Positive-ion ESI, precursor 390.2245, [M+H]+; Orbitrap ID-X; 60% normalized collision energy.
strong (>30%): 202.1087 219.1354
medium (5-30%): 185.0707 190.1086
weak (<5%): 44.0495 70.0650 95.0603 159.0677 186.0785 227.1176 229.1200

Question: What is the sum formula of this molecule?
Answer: C18H27N7O3
Question: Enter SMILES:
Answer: CC(NC(=O)OC(C)(C)C)C(=O)NCc1nnc2ccc(N3CCCC3)nn12
